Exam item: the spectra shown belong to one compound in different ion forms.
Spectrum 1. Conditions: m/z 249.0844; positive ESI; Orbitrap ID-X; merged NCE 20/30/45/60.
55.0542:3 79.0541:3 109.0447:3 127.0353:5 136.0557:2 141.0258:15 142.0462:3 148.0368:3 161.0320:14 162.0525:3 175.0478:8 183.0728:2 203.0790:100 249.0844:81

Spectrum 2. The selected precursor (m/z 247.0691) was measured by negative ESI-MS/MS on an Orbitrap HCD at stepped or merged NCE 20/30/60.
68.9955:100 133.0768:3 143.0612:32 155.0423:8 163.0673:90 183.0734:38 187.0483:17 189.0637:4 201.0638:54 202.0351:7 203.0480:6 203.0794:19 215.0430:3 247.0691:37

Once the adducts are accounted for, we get 248.0771 from 249.0844 as [M+H]+, 248.0764 from 247.0691 as [M-H]-.
1. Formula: C10H11F3N2O2
2. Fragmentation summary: from the [M-H]- precursor, 201.0638 C9H8F3N2-; 183.0734 C9H9F2N2-; 163.0673 C9H8FN2-; 143.0612 C9H7N2-; 68.9955 CF3-
3. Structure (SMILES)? O=C(O)Cn1nc(C(F)(F)F)c2c1CCCC2
